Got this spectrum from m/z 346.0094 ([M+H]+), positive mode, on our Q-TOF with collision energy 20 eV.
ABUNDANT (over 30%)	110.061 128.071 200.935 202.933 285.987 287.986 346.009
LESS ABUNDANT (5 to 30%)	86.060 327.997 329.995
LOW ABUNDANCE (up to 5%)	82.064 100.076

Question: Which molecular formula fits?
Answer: C13H13BrFNO4
Question: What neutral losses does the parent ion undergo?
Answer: H2O (water) to 327.997, C2H4O2 (acetic acid) to 285.987
Question: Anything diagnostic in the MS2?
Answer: 100.076 = methylene-morpholinium
Question: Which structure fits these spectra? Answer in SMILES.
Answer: O=C(O)CC1CN(C(=O)c2ccc(Br)c(F)c2)CCO1
